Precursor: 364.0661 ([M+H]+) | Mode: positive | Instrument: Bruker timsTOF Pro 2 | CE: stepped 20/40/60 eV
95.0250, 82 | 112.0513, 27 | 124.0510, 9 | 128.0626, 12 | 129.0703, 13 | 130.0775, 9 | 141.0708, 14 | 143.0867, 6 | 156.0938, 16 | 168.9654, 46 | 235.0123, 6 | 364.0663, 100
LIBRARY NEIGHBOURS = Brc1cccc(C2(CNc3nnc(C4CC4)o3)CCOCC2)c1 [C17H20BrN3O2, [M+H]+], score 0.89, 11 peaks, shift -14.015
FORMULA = C16H18BrN3O2
PRECURSOR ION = C16H19BrN3O2+
FRAGMENTS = 168.9654 C7H6Br+; 156.0938 C12H12+; 141.0708 C11H9+; 112.0513 C4H6N3O+; 95.0250 C4H3N2O+
SMILES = O=C(NCC1(c2cccc(Br)c2)CCOCC1)c1cc[nH]n1
